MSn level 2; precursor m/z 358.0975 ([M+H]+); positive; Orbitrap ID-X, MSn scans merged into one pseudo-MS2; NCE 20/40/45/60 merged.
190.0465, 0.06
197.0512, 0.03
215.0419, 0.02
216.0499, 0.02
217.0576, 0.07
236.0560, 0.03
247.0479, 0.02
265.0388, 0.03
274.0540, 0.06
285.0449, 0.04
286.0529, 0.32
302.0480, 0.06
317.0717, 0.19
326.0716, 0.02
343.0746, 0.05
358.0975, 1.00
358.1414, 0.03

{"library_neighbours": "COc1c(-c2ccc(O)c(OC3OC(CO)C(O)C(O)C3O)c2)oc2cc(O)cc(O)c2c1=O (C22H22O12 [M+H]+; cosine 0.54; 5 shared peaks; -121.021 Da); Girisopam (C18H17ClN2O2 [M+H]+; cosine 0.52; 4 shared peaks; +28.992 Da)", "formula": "C16H12F5N3O", "rdbe": "10", "groups": "methoxy; benzene ring; pyrazole; pyrimidine; trifluoromethyl; aryl fluoride", "smiles": "COc1ccc(-c2c(C)nn3c(C(F)(F)F)cc(C)nc23)c(F)c1F"}
